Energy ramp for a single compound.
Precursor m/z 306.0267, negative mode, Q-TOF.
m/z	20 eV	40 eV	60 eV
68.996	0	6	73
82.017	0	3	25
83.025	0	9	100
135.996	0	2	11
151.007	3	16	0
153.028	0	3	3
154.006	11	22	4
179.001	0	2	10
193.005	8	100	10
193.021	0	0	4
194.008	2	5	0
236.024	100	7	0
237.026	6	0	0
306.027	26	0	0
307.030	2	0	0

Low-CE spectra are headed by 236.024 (C10H7ClN3O2-); high-CE spectra are headed by 83.025 (C3H3N2O-).
1. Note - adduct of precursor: [M-H]-
2. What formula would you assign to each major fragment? 236.024 C10H7ClN3O2-, 154.006 C5HFN3O2-, 151.007 C7H4ClN2-, 83.025 C3H3N2O-, 68.996 CF3-
3. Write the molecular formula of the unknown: C11H9ClF3N3O2
4. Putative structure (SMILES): c1ccc(Cl)cc1-c1nnc(NCC(O)C(F)(F)F)o1
